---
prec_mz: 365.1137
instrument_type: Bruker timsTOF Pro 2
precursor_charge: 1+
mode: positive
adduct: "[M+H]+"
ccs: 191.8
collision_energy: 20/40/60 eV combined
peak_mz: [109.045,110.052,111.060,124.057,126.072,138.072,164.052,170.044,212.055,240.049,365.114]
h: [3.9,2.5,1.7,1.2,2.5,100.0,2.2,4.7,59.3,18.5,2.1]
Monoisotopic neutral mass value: 364.1057
What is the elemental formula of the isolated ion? C18H19F2N2O2S+
Can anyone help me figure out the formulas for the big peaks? 240.049 C11H11FNO2S+; 109.045 C7H6F+
Formula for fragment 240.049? C11H11FNO2S+
Lost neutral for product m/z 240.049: C7H8FN
Indicative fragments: 109.045 = fluorobenzyl
Deduce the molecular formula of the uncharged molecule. C18H18F2N2O2S
Rings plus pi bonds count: 10
Predicted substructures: amide; thioether; benzene ring; aryl fluoride
Structure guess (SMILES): Cc1ccc(NC(=O)CSCC(=O)Nc2ccc(C)c(F)c2)cc1F
Known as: N-(3-fluoro-4-methylphenyl)-2-({[(3-fluoro-4-methylphenyl)carbamoyl]methyl}sulfanyl)acetamide
